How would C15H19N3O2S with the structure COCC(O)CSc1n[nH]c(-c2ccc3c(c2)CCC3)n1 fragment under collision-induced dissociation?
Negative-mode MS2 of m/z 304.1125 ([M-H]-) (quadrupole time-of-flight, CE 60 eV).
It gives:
major (30-100%) | 184.0879 [C11H10N3-]
moderate (5-30%) | 140.0507 / 142.0657 / 187.0458 / 216.0610 [C11H10N3S-]
minor (0-5%) | 154.0647 / 186.0378 / 200.0539 / 215.0510 / 226.0689 / 228.0585 [C12H10N3S-]
CCS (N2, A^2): 180.7
